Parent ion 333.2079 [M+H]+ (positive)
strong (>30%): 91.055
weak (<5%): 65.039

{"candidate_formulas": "C8H23F3N10O (-0.7 ppm), C21H24N4 (+1.6 ppm), C18H28N4S (-8.6 ppm); 26 CHNOPSFCl formulas within 10 ppm", "formula": "C21H24N4", "smiles": "N#Cc1ccc(N2CCC3(CCN(Cc4ccccc4)CC3)C2)nc1", "name": "6-{8-benzyl-2,8-diazaspiro[4.5]decan-2-yl}pyridine-3-carbonitrile", "instrument": "Bruker timsTOF Pro 2", "collision_energy": "60 eV", "ccs": "193.8"}
